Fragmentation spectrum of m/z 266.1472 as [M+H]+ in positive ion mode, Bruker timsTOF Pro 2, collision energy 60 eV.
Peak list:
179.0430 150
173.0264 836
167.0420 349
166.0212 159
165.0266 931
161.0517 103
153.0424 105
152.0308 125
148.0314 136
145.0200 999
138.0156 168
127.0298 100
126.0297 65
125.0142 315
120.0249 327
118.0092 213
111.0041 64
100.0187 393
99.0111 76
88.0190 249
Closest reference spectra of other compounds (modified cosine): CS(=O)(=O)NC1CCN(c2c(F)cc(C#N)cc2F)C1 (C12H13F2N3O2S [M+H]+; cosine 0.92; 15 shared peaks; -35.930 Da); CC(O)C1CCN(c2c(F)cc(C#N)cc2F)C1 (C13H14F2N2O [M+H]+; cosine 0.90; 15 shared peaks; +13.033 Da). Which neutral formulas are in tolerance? C9H23N5S2 (+1.6 ppm), C14H17F2N3 (+3.3 ppm), C13H22ClF2N (-3.6 ppm), C8H20ClN7O (-7.0 ppm), C11H24ClN3S (+7.5 ppm); 10 CHNOPSFCl formulas within 10 ppm. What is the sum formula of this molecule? C14H17F2N3. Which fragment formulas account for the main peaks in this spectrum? 167.0420 C8H5F2N2+, 165.0266 C8H3F2N2+, 145.0200 C8H2FN2+, 120.0249 C7H3FN+, 100.0187 C7H2N+. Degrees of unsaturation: 7. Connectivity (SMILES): CN(C)C1CCN(c2c(F)cc(C#N)cc2F)CC1.
